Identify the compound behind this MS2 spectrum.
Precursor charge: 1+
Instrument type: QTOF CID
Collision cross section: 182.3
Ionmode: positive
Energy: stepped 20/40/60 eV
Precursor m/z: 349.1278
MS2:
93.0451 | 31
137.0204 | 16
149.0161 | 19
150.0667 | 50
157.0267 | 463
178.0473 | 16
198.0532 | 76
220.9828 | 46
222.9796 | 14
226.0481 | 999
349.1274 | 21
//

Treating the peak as [M+H]+ leaves a neutral of 349.1278 - 1.0073 = 348.1205 Da.
Exam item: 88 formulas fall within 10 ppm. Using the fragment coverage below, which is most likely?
C14H25ClN4S2 -1.1 ppm, 98%
C13H17N8O2P -2.0 ppm, 99%
C17H15F3N4O +2.1 ppm, 97%
C15H20N6S2 +4.1 ppm, 99%
C17H15F3N4O and C15H20N6S2 tie on the fragments. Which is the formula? C17H15F3N4O (+2.1 ppm, RDBE 11).
Peak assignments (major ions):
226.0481 C11H7F3NO+, loss of C6H9N3
198.0532 C10H7F3N+, loss of C7H9N3O
150.0667 C7H8N3O+, loss of C10H8F3N
93.0451 C5H5N2+, loss of C12H11F3N2O
Bond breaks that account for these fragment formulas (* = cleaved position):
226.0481 *C(=O)c1cc2cc(C(F)(F)F)ccc2n1C
198.0532 *c1cc2cc(C(F)(F)F)ccc2n1C
150.0667 *C(=O)N(C)Cc1cnccn1
93.0451 *Cc1cnccn1
ID: c1cnc(CN(C)C(=O)c2cc3cc(C(F)(F)F)ccc3n2C)cn1  FORMULA: C17H15F3N4O
